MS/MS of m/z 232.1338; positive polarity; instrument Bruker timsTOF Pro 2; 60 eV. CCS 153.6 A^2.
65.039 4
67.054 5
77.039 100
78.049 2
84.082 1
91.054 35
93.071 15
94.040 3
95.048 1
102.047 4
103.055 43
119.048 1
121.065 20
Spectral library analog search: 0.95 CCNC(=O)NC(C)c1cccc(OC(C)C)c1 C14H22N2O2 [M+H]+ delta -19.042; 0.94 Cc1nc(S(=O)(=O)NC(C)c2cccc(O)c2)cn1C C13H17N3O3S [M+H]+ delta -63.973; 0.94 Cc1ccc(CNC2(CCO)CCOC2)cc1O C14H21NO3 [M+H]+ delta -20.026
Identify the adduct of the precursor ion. [M+H-H2O]+
Neutral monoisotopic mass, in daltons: 249.1365
Which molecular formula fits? C14H19NO3
Label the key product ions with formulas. 103.055 C8H7+; 91.054 C7H7+; 77.039 C6H5+
Predicted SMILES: CC(C(=O)NC1CCC(O)C1)c1cccc(O)c1
